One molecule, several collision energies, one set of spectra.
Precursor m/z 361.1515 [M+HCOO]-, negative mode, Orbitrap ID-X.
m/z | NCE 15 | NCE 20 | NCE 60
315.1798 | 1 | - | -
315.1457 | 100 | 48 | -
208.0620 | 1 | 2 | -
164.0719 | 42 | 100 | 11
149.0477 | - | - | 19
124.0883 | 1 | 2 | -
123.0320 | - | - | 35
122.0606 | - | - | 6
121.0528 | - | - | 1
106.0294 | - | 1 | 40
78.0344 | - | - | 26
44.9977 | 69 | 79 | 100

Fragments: 315.1457 C16H19N4O3-; 164.0719 C9H10NO2-; 106.0294 C6H4NO-; 78.0344 C5H4N-
Formula: C16H20N4O3
Smiles: CCc1nn(C)cc1NC(=O)Nc1ccc2c(c1)OC(C)(C)O2
Name: 1-(2,2-dimethyl-1,3-dioxaindan-5-yl)-3-(3-ethyl-1-methyl-1H-pyrazol-4-yl)urea
